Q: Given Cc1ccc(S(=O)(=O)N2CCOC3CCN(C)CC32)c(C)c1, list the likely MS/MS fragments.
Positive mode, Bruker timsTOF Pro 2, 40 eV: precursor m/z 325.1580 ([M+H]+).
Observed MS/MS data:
82.066 <29> (C5H8N+); 83.074 <46> (C5H9N+); 94.066 <17> (C6H8N+); 96.081 <76> (C6H10N+); 98.061 <10> (C5H8NO+); 98.097 <16> (C6H12N+); 99.069 <10> (C5H9NO+); 105.071 <100> (C8H9+); 112.077 <31> (C6H10NO+); 125.108 <20> (C7H13N2+); 137.108 <46> (C8H13N2+); 155.119 <35> (C8H15N2O+); 156.126 <22> (C8H16N2O+); 169.033 <28> (C8H9O2S+); 212.075 <26> (C10H14NO2S+); 325.159 <64> (C16H25N2O3S+)
